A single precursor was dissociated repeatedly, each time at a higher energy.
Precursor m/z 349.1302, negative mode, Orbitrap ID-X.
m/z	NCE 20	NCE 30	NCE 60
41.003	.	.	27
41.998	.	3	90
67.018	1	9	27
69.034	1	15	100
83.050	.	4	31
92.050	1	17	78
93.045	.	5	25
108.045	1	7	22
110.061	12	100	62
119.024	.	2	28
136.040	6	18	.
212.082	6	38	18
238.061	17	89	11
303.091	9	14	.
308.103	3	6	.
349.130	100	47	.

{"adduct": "[M-H]-", "fragments": "238.061 C13H8N3O2-, 212.082 C12H10N3O-, 136.040 C7H6NO2-, 119.024 C6H3N2O-, 110.061 C6H8NO-, 108.045 C6H6NO-, 93.045 C5H5N2-, 92.050 C6H6N-", "formula": "C19H18N4O3", "smiles": "Cc1noc(C)c1CC(=O)Nc1cccc(C(=O)Nc2ccccn2)c1"}
